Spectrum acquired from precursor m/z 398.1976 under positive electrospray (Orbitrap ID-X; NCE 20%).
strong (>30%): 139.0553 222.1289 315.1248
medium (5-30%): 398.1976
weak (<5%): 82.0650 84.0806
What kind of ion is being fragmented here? [M+H]+. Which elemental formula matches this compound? C21H24FN5O2. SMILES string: COc1ccc(CN2CCC(Oc3ncc(-c4cnn(C)c4)cn3)CC2)cc1F.
